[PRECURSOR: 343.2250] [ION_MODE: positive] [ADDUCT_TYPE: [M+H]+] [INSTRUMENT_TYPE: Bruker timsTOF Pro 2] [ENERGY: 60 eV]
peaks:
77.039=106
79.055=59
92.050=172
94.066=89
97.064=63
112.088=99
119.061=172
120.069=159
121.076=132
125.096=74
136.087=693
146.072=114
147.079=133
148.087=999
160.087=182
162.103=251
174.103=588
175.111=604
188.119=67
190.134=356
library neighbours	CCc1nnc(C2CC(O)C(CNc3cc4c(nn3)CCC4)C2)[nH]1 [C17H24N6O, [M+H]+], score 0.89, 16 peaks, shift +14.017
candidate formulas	C17H30F4O2 (-1.4 ppm), C18H26N6O (+2.7 ppm), C17H31ClN4O (-2.7 ppm), C14H31FN2O6 (+3.2 ppm), C15H32F2N2O2S (+7.2 ppm); 25 CHNOPSFCl formulas within 10 ppm
formula	C18H26N6O
fragments	190.134 C11H16N3+, 174.103 C10H12N3+, 162.103 C9H12N3+, 160.087 C9H10N3+, 148.087 C8H10N3+, 136.087 C7H10N3+, 119.061 C7H7N2+, 92.050 C6H6N+
groups	alcohol
smiles	CC(C)c1nnc(C2CC(O)C(CNc3cc4c(nn3)CCC4)C2)[nH]1
